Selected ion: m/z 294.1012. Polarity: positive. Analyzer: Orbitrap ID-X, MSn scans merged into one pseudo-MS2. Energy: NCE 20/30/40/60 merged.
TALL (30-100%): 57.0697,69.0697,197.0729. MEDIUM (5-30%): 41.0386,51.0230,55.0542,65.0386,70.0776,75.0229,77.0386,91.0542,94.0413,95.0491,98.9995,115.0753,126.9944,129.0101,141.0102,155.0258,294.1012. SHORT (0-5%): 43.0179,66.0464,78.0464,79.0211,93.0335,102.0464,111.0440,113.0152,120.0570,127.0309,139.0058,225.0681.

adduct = [M+H]+
formula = C14H16ClN3O2
class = Benzenoids / Phenol ethers
name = triadimefon
smiles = c1(OC(C(=O)C(C)(C)C)n2cncn2)ccc(Cl)cc1
